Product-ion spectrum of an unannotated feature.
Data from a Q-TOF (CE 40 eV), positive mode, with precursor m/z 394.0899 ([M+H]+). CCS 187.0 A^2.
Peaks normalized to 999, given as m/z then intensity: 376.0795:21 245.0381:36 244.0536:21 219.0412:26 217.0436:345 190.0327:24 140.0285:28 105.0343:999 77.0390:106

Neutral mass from [M+H]+: 394.0899 - 1.0073 = 393.0826 Da.
Formula: C17H19N3O4S2, +2.4 ppm, RDBE 10 (one of 170 candidates at 10 ppm).
Annotated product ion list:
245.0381 C12H9N2O2S+, loss of C5H11NO2S
217.0436 C11H9N2OS+, loss of C6H11NO3S
105.0343 C7H5O+, loss of C10H15N3O3S2; benzoyl
77.0390 C6H5+, loss of C11H15N3O4S2; phenyl
Parts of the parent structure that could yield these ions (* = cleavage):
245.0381 *C(=O)Cc1csc(NC(=O)c2ccccc2)n1
217.0436 *Cc1csc(NC(=O)c2ccccc2)n1
105.0343 *C(=O)c1ccccc1
77.0390 *c1ccccc1
What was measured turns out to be CC1(NC(=O)Cc2csc(NC(=O)c3ccccc3)n2)CCS(=O)(=O)C1, i.e. C17H19N3O4S2.
